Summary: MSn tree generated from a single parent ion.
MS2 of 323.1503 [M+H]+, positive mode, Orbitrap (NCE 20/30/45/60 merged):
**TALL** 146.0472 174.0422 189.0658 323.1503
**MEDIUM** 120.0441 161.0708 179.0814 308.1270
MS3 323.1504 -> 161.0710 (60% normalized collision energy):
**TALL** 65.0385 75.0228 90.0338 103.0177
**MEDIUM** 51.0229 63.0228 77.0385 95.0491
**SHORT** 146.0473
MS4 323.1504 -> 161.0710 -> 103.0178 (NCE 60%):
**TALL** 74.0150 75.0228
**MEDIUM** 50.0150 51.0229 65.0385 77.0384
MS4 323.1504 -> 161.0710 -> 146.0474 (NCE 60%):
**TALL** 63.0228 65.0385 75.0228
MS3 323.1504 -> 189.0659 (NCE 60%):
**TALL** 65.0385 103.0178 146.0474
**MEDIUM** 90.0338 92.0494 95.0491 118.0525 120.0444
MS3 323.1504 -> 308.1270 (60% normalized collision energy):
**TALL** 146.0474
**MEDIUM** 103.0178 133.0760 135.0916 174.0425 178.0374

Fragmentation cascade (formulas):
C18H19N4O2+ -(C9H10N2O)-> C9H9N2O+ -(C2H6N2)-> C7H3O+
C18H19N4O2+ -(C9H10N2O)-> C9H9N2O+ -(CH3)-> C8H6N2O+
C18H19N4O2+ -(C8H10N2)-> C10H9N2O2+
C18H19N4O2+ -(CH3)-> C17H16N4O2+
{"formula": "C18H18N4O2", "smiles": "COc1c2ccc(C(=O)N3CCCc4cnccc43)cc2nn1C"}
